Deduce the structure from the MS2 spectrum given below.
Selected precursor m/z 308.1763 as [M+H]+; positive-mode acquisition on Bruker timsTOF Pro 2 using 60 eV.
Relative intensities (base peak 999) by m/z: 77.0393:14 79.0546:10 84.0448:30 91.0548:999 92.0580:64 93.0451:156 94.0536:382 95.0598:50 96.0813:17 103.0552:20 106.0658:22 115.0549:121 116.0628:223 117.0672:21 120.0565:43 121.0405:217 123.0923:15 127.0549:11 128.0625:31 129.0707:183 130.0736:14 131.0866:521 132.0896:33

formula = C19H21N3O
smiles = O=C(Cc1cncnc1)N(C1CC1)C1CCCc2ccccc21
